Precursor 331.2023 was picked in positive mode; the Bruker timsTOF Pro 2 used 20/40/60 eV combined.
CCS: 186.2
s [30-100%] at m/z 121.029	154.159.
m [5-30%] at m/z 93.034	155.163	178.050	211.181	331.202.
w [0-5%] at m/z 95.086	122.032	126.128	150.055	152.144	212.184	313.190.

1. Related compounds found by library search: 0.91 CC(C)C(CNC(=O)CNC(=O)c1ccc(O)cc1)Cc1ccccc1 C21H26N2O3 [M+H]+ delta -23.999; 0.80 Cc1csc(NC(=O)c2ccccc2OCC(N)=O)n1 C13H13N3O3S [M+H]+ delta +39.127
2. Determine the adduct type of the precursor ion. [M+H]+
3. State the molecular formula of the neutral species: C19H26N2O3
4. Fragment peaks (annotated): 211.181 C12H23N2O+, 178.050 C9H8NO3+, 154.159 C10H20N+, 121.029 C7H5O2+, 93.034 C6H5O+
5. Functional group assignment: amide, phenol, benzene ring
6. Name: N-[2-(4-cyclobutylazepan-1-yl)-2-oxoethyl]-4-hydroxybenzamide
7. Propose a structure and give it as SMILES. O=C(NCC(=O)N1CCCC(C2CCC2)CC1)c1ccc(O)cc1
